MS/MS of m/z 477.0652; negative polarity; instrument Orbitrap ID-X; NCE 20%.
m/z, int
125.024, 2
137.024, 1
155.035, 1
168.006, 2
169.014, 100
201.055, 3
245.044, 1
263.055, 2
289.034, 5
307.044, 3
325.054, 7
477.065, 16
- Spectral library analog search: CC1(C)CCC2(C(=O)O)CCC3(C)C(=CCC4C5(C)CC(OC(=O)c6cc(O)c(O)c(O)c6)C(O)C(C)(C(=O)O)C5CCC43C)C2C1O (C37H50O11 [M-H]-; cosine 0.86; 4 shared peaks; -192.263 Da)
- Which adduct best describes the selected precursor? [M-H]-
- Uncharged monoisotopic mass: 478.0747
- Neutral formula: C21H18O13
- Key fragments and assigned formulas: 325.054 C14H13O9-, 307.044 C14H11O8-, 289.034 C14H9O7-, 169.014 C7H5O5-
- Telltale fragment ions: 169.014 = gallate
- Determine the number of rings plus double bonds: 13
- What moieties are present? carboxylic acid, ester, phenol, alcohol, benzene ring
- Please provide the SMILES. C(=O)(O)C1=CC(O)C(OC(=O)c2cc(O)c(O)c(O)c2)C(OC(=O)c2cc(O)c(O)c(O)c2)C1
- Identity: 3,4-Di-o-galloylshikimicacid
- What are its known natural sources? Castanopsis sieboldii, Castanopsis cuspidata
